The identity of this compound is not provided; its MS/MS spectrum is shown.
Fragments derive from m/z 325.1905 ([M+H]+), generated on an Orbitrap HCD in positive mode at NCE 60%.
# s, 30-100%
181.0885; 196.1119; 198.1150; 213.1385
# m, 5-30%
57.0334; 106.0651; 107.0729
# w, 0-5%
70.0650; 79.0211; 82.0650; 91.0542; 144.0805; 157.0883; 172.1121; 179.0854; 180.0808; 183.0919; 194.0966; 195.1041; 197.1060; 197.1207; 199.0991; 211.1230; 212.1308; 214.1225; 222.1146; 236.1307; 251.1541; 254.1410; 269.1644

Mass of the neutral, [M+H]+ basis: 325.1905 - 1.0073 = 324.1832 Da
13 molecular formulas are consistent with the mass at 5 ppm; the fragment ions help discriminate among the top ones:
C10H22F2N8O2 -0.5 ppm, 54%
C20H24N2O2 -1.7 ppm, 98%
C11H26FN6O2P -2.1 ppm, 56%
C13H21FN8O +3.0 ppm, 97%
C13H24N8S -3.8 ppm, 32%
Parsimony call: C20H24N2O2 (-1.7 ppm, RDBE 10) beats C13H21FN8O, which covers the fragments equally but needs more heteroatom kinds.
Fragments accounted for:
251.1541 C17H19N2+, loss of C3H6O2 (methyl acetate or propionic acid)
213.1385 C14H17N2+, loss of C6H8O2
212.1308 C14H16N2+, loss of C6H9O2
196.1119 C14H14N+, loss of C6H11NO2
107.0729 C7H9N+, loss of C13H16NO2
106.0651 C7H8N+, loss of C13H17NO2
57.0334 C3H5O+, loss of C17H20N2O
Solution: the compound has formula C20H24N2O2 and SMILES CCC(=O)Nc1ccc(-c2ccc(NC(=O)CC)c(C)c2)cc1C.
